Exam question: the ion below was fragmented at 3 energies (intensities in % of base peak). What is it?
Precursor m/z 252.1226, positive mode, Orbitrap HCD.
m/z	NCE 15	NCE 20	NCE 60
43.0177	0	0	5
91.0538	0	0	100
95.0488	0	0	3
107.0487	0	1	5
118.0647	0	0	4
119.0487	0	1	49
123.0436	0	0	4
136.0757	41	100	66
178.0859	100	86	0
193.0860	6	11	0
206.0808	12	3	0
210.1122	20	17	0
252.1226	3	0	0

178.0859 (C10H12NO2+) rules the low-energy spectrum, and 91.0538 (C7H7+) rules the high-energy one.
Question: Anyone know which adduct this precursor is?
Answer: [M+H]+
Question: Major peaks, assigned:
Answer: 210.1122 C11H16NO3+; 206.0808 C11H12NO3+; 193.0860 C11H13O3+; 178.0859 C10H12NO2+; 136.0757 C8H10NO+; 119.0487 C8H7O+; 91.0538 C7H7+
Question: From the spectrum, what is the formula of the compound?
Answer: C13H17NO4
Question: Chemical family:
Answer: Carboxylic acids and derivatives / Amino acids, peptides, and analogues
Question: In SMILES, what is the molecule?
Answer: CCOC(=O)C(Cc1ccc(O)cc1)NC(C)=O
